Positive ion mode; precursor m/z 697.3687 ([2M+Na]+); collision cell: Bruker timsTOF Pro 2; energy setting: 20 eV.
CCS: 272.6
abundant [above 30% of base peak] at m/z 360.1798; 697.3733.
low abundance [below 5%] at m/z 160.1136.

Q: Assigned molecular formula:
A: C19H23N5O
Q: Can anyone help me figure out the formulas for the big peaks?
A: 360.1798 C19H23N5NaO+
Q: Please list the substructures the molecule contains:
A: tertiary amine, aniline nitrogen, benzene ring, piperidine, pyrazole, pyrimidine
Q: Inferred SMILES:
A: CN(Cc1cc(=O)n2nccc2[nH]1)C1CCCN(c2ccccc2)C1
